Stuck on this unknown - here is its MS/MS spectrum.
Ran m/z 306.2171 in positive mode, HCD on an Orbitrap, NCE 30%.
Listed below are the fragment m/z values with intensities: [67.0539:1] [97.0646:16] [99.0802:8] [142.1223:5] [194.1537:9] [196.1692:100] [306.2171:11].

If [M+H]+ is correct, the neutral compound is 306.2171 - 1.0073 = 305.2098 Da.
Within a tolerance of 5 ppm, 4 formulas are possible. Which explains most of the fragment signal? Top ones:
C12H28ClN7 +1.2 ppm, 1%
C17H27N3O2 -1.6 ppm, 100%
C10H24FN9O +3.4 ppm, 28%
C10H27N9S -3.9 ppm, 1%
Scoring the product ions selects C17H27N3O2 (mass error -1.6 ppm, RDBE 6).
Main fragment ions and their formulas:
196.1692 C12H22NO+, loss of C5H6N2O
194.1537 C12H20NO+, loss of C5H8N2O
142.1223 C8H16NO+, loss of C9H12N2O
99.0802 C6H11O+, loss of C11H17N3O
97.0646 C6H9O+, loss of C11H19N3O
Compound: Cc1cnc(OCC2CCCN(CC3CCOCC3)C2)nc1; Formula: C17H27N3O2
